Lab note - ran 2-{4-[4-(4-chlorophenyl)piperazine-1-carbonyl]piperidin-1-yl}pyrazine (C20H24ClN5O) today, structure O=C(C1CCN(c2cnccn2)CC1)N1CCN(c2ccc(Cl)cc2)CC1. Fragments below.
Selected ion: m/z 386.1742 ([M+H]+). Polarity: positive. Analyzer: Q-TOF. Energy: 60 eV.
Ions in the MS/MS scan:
108.0564 (100)
134.0721 (46)
162.1034 (26)
79.0298 (12)
172.0880 (10)
154.0429 (10)
160.0876 (9)
107.0612 (7)
146.0721 (6)
81.0456 (6)
190.0979 (5)
145.0788 (5)
93.0579 (5)
120.0562 (5)
